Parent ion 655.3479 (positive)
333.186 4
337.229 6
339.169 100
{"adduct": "[2M+Na]+", "formula": "C18H24N2O3", "precursor_ion": "C36H48N4NaO6+", "fragments": "339.169 C18H24N2NaO3+", "instrument": "Bruker timsTOF Pro 2", "collision_energy": "20 eV", "ccs": "253.5"}
